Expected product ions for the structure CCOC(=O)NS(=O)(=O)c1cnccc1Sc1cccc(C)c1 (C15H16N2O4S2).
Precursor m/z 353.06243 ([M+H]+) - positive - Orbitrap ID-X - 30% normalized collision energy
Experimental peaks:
200.05290(5)  281.04147(22)  307.02069(100)  353.06250(17)
